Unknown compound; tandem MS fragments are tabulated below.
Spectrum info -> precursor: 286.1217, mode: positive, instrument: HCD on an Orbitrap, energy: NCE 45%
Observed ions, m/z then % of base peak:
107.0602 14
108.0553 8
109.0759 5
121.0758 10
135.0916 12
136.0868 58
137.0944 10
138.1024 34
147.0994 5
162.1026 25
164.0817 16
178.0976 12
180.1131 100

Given [M+H]+, one obtains M = 286.1217 - 1.0073 = 285.1144 Da.
Taking C12H19N3O3S from the 13 candidates at 5 ppm (-1.0 ppm error, RDBE 5).
Observed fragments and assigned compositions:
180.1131 C9H14N3O+, loss of C3H6O2S
178.0976 C9H12N3O+, loss of C3H8O2S
164.0817 C8H10N3O+, loss of C4H10O2S
162.1026 C9H12N3+, loss of C3H8O3S
138.1024 C7H12N3+, loss of C5H8O3S
137.0944 C7H11N3+, loss of C5H9O3S
136.0868 C7H10N3+, loss of C5H10O3S
121.0758 C7H9N2+, loss of C5H11NO3S
107.0602 C6H7N2+, loss of C6H13NO3S
Substructures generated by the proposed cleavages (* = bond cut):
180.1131 *CC(=O)Nc1c2c(nn1C)CCC2
178.0976 *CC(=O)Nc1c2c(nn1C)CCC2
164.0817 *C(=O)Nc1c2c(nn1C)CCC2
138.1024 *Nc1c2c(nn1C)CCC2
Identified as c12c(nn(C)c1NC(=O)CS(=O)(=O)C(C)C)CCC2 (molecular formula C12H19N3O3S).
